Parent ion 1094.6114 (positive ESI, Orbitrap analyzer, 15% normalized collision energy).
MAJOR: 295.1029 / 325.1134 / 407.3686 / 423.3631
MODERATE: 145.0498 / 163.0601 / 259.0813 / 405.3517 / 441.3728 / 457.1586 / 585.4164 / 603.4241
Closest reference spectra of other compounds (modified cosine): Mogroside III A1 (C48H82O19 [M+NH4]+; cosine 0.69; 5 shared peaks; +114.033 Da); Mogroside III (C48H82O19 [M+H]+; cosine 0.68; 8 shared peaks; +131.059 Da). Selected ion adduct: [M+NH4]+. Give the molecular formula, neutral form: C53H88O22. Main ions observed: 325.1134 C12H21O10+; 295.1029 C11H19O9+; 259.0813 C11H15O7+. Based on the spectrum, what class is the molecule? Lipids and lipid-like molecules > Prenol lipids > Terpene glycosides. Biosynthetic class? Terpenoids / Triterpenoids. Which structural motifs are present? alcohol, glycoside. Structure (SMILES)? CC1(C)CCC2(COC3OC(CO)C(O)C(O)C3O)C(O)CC3(C)C(=CCC4C5(C)CCC(OC6OC(COC7OC(COC8OCC(O)C(O)C8O)C(O)C(O)C7O)C(O)C(O)C6O)C(C)(C)C5CCC43C)C2C1. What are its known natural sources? Gymnema sylvestre.
